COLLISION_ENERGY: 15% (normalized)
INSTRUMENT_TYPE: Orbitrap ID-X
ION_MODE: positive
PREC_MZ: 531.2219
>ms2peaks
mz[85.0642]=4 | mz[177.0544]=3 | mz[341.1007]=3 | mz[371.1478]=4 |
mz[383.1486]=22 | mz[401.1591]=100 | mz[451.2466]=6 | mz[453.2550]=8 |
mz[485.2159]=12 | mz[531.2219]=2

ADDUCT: [M+H]+
NEUTRAL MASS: 530.2152
PRECURSOR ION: C28H35O10+
FRAGMENTS: 485.2159 C27H33O8+, 401.1591 C22H25O7+, 383.1486 C22H23O6+
NEUTRAL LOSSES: CH2O2 (formic acid (or H2O + CO)) to 485.2159
FORMULA: C28H34O10
RDBE: 12
CLASS: Phenylpropanoids and polyketides / Tannins
NP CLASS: Shikimates and Phenylpropanoids / Lignans / Dibenzocyclooctadienes lignans
GROUPS: lactone, alcohol, methoxy, benzene ring
SMILES: COc1cc2c(c(OC)c1OC)-c1c3cc4c(c1OCC(C)C(C)(O)C(=O)OC2C(C)(O)C(C)C3)OCO4
NAME: Gomisin D
